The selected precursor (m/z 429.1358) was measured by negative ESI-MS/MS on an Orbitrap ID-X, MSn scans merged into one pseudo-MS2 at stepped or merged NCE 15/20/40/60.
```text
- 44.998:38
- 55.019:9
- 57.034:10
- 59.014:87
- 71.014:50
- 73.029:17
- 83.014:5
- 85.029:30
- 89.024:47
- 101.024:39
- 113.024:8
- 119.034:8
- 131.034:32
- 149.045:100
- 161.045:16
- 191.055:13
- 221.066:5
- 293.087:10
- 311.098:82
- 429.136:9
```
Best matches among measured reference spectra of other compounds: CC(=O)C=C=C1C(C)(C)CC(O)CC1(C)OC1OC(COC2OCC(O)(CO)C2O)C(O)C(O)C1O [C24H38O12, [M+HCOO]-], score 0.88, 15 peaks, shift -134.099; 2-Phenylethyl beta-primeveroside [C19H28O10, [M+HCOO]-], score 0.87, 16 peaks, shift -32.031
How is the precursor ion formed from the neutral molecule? [M+HCOO]-
Give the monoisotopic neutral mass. 384.1380
Suggest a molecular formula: C13H24N2O11
Which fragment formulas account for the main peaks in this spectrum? 311.098 C11H19O10-, 149.045 C5H9O5-, 89.024 C3H5O3-, 71.014 C3H3O2-, 59.014 C2H3O2-
Predicted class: Organic oxygen compounds > Organooxygen compounds
Propose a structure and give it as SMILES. C[N+]([O-])=NCOC1OC(COC2OCC(O)C(O)C2O)C(O)C(O)C1O
What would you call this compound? Macrozamin
Most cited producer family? Zamiaceae
